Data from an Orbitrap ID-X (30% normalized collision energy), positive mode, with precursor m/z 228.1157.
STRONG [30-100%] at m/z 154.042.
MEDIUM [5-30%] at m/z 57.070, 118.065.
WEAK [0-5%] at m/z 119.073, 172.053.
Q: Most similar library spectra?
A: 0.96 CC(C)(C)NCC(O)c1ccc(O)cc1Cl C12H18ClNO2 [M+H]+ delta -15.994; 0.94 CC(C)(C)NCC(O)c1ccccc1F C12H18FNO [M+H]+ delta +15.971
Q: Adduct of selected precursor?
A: [M+H]+
Q: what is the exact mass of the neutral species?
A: 227.1077
Q: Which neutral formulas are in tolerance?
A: C8H19FNO3P (-1.0 ppm), C9H19ClFNO2 (-1.8 ppm), C12H18ClNO (+3.2 ppm); 6 CHNOPSFCl formulas within 5 ppm
Q: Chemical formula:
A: C12H18ClNO
Q: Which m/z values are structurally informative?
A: 57.070 = butyl cation
Q: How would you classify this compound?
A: Benzene and substituted derivatives / Halobenzenes
Q: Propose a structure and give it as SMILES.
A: C(O)(CNC(C)(C)C)c1ccccc1Cl
